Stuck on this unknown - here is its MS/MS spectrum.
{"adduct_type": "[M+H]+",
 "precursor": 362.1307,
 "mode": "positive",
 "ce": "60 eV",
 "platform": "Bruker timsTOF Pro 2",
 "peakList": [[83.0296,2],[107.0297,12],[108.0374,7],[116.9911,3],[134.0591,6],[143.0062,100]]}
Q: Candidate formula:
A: C16H17ClFN7
Q: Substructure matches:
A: tertiary amine; aniline nitrogen; benzene ring; piperazine; pyrimidine; aryl fluoride; aryl chloride
Q: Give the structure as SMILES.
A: Cn1nnc2c(N3CCN(Cc4ccc(F)cc4Cl)CC3)ncnc21
